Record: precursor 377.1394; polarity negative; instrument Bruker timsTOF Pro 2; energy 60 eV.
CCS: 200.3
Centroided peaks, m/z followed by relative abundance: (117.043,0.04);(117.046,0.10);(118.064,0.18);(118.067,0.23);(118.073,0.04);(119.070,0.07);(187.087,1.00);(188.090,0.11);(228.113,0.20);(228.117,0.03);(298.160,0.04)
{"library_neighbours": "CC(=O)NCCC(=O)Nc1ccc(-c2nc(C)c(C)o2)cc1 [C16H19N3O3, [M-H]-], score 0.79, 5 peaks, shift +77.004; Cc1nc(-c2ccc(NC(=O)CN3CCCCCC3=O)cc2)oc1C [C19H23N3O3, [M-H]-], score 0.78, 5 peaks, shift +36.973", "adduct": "[M+Cl]-", "candidate_formulas": "C18H22N4O3 (+2.4 ppm), C17H26O7 (+6.3 ppm), C15H26N4O3S (-7.5 ppm), C13H20F2N8O (-8.2 ppm), C11H27FN6OS2 (+8.2 ppm); 46 CHNOPSFCl formulas within 10 ppm", "formula": "C18H22N4O3", "fragments": "298.160 C17H20N3O2-; 187.087 C11H11N2O-; 118.067 C8H8N-", "smiles": "Cc1nc(-c2ccc(NC(=O)C3CCCN(C(N)=O)C3)cc2)oc1C"}
